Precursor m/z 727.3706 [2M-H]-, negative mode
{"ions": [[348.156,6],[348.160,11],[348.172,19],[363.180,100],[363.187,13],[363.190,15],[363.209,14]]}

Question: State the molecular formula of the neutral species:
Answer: C21H24N4O2
Question: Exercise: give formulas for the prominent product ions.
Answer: 348.172 C21H22N3O2-
Question: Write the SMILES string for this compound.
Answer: CC1CN(c2ccc(C(=O)NC(C)c3ccc(C#N)cc3)cn2)CC(C)O1
Question: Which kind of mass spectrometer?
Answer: Bruker timsTOF Pro 2
Question: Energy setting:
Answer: 20/40/60 eV combined
